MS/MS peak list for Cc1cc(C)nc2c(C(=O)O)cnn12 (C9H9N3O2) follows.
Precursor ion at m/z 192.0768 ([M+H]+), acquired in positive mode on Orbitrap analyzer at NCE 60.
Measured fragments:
(78.0338, 1000)
(192.0769, 762) C9H10N3O2+
(65.0385, 485)
(119.0604, 428)
(164.0820, 410) C8H10N3O+
(92.0494, 406)
(42.0339, 362)
(67.0290, 347)
(174.0664, 300) C9H8N3O+
(146.0713, 240) C8H8N3+
(66.0338, 203)
(51.0229, 191)
